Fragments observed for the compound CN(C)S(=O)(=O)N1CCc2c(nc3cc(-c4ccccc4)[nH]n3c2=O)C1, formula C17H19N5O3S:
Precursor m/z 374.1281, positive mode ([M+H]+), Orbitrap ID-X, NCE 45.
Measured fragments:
**Tall (30-100%)** 265.108 [C15H13N4O+]
**Medium (5-30%)** 69.033 237.089 237.114 [C14H13N4+] 238.097 [C14H12N3O+]
**Short (0-5%)** 158.976 162.066 [C8H8N3O+] 210.103 [C13H12N3+] 248.082 [C15H10N3O+]
